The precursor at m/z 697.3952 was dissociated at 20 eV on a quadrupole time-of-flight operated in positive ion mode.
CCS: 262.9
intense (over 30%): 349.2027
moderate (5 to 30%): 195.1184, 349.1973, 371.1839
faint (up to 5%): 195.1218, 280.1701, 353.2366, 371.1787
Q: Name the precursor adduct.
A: [2M+H]+
Q: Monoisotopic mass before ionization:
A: 348.1950
Q: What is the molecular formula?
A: C21H24N4O
Q: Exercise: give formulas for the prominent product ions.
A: 349.2027 C21H25N4O+; 195.1184 C15H15+
Q: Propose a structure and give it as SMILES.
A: Cc1ccc(C(NC(=O)CCCn2cncn2)c2ccccc2)cc1C
